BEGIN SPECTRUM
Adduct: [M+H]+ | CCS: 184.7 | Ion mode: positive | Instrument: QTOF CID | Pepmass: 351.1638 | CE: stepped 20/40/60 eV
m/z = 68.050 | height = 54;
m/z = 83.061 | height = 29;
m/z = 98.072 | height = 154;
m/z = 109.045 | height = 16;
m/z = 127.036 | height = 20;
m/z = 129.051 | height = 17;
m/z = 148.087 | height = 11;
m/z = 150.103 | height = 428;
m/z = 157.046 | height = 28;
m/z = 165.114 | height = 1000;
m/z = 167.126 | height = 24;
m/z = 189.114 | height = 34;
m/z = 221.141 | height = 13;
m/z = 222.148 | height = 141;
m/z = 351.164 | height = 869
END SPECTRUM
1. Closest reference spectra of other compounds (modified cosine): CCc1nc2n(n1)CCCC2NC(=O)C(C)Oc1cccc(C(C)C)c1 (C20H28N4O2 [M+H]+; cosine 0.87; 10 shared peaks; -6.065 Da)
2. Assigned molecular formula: C17H20F2N4O2
3. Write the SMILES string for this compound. CCc1nc2n(n1)CCCC2NC(=O)C(C)Oc1ccc(F)c(F)c1
4. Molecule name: 2-(3,4-difluorophenoxy)-N-{2-ethyl-5H,6H,7H,8H-[1,2,4]triazolo[1,5-a]pyridin-8-yl}propanamide
